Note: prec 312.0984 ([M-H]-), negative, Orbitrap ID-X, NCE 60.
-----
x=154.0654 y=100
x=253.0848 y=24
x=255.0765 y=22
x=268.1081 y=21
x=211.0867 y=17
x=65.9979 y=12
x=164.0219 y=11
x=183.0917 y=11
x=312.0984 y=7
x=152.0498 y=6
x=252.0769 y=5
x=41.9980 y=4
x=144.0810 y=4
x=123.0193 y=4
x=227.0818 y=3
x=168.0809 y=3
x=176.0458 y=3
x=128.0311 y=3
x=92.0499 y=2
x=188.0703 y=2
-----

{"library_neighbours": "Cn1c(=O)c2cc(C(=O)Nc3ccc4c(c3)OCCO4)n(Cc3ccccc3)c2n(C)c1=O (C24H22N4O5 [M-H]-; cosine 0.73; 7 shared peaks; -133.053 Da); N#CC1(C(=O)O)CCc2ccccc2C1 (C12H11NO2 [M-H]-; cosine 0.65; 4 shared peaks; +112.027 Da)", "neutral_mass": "313.1063", "formula": "C16H15N3O4", "fragments": "268.1081 C15H14N3O2-, 252.0769 C14H10N3O2-, 41.9980 CNO-", "smiles": "Cn1c(=O)c2c(=O)c(Cc3ccccc3)c(O)[nH]c2n(C)c1=O"}
